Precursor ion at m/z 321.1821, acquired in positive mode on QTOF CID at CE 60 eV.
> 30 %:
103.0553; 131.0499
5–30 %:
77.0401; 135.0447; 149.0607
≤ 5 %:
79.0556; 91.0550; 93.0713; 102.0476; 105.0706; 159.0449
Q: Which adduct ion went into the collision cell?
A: [M+H]+
Q: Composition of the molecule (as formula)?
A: C17H24N2O4
Q: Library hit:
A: 2-(2-{[1-(tert-butylcarbamoyl)ethyl]carbamoyl}ethyl)benzoic acid
Q: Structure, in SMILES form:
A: CC(NC(=O)CCc1ccccc1C(=O)O)C(=O)NC(C)(C)C
